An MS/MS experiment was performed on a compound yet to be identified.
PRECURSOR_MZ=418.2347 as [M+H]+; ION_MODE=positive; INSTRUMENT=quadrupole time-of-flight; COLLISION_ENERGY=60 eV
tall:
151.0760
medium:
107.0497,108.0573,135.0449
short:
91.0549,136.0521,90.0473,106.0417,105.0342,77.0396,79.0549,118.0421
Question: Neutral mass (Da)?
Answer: 417.2264
Question: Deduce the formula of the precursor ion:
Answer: C22H32N3O5+
Question: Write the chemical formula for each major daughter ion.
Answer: 151.0760 C9H11O2+, 135.0449 C8H7O2+, 107.0497 C7H7O+, 91.0549 C7H7+
Question: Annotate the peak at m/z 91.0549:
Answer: C7H7+
Question: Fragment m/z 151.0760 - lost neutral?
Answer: C13H21N3O3
Question: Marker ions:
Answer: 107.0497 = hydroxybenzyl; 91.0549 = benzyl/tropylium; 77.0396 = phenyl
Question: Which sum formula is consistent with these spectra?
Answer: C22H31N3O5
Question: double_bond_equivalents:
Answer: 9
Question: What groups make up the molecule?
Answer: methoxy; tertiary amine; benzene ring; piperidine
Question: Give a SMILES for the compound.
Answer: COc1ccc(CN2CCC(OC)(c3nc(C4CCOCC4)no3)CC2)cc1OC
